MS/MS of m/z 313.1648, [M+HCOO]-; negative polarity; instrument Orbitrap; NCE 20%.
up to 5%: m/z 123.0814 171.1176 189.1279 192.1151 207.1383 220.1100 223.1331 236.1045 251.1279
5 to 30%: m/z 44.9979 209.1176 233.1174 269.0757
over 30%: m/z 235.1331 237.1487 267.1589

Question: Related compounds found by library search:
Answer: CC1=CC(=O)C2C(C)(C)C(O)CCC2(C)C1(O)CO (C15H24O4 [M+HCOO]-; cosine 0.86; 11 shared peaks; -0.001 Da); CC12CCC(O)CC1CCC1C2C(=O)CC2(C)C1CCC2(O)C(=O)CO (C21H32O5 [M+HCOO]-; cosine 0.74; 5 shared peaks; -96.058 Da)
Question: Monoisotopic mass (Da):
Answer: 268.1675
Question: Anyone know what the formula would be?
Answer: C15H24O4
Question: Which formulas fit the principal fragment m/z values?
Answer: 267.1589 C15H23O4-; 237.1487 C14H21O3-; 235.1331 C14H19O3-; 233.1174 C14H17O3-; 209.1176 C12H17O3-
Question: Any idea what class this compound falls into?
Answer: Organic oxygen compounds > Organooxygen compounds > Carbonyl compounds
Question: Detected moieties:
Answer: ketone; alcohol
Question: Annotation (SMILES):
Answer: C1(=O)C=C(C)C(O)(CO)C2(C)CC(O)CC(C)(C)C12
Question: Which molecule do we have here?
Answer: Ustusol b
Question: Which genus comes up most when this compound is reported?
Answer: Aspergillus
